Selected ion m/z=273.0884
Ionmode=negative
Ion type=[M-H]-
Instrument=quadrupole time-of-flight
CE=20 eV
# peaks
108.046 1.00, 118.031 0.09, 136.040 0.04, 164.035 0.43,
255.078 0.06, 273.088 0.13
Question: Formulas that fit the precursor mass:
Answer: C14H14N2O4 (+1.2 ppm), C9H17F3N2O2S (-2.2 ppm), C6H19ClN6O2S (-8.0 ppm); 33 CHNOPSFCl formulas within 10 ppm
Question: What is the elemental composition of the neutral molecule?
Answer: C14H14N2O4
Question: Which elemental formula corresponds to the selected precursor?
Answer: C14H13N2O4-
Question: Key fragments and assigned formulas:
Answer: 255.078 C14H11N2O3-; 164.035 C8H6NO3-; 136.040 C7H6NO2-; 118.031 C7H4NO-; 108.046 C6H6NO-
Question: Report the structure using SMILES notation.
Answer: CC(NC(=O)c1ccoc1)C(=O)Nc1ccccc1O
